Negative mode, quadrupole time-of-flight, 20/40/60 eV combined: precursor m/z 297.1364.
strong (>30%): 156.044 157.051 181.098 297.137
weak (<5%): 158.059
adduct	[M-H]-
candidate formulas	C16H18N4O2 (+2.3 ppm), C12H26O6S (-4.5 ppm), C8H23ClN8S (-6.1 ppm); 29 CHNOPSFCl formulas within 10 ppm
formula	C16H18N4O2
fragments	181.098 C9H13N2O2-; 157.051 C8H5N4-
rdbe	10
groups	pyridine
smiles	CC1CC(c2nc(-c3ccnc4[nH]ccc34)no2)CC(C)O1
